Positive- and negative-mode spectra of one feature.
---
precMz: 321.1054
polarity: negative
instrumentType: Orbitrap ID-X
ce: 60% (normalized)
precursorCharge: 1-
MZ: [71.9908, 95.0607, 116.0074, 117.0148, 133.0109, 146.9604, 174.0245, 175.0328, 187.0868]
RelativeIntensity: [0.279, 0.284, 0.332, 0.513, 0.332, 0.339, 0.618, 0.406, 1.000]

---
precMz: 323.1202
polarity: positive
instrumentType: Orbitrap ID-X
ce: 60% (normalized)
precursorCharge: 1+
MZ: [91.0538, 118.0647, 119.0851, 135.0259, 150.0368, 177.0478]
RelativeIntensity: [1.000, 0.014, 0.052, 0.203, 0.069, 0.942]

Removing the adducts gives 322.1127 from 321.1054 as [M-H]-; 322.1129 from 323.1202 as [M+H]+.
Top-ranked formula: C19H18N2OS
Assign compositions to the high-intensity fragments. from the [M-H]- precursor, 175.0328 C9H7N2S-; 174.0245 C9H6N2S-
Any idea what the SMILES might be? CCC(C(=O)Nc1nc(-c2ccccc2)cs1)c1ccccc1
